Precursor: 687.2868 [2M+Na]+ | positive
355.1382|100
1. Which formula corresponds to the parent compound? C16H20N4O4
2. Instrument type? Bruker timsTOF Pro 2
3. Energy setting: 40 eV
4. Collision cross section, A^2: 241.4
